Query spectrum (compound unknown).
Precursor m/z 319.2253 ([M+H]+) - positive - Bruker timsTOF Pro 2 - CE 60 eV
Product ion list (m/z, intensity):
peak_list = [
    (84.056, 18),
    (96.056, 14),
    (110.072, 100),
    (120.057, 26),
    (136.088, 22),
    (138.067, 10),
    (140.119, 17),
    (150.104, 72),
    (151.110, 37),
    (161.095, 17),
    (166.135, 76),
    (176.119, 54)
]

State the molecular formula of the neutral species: C16H26N6O
Connectivity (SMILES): CC(C(=O)Nc1cc(C(C)(C)C)nn1C(C)(C)C)n1cncn1
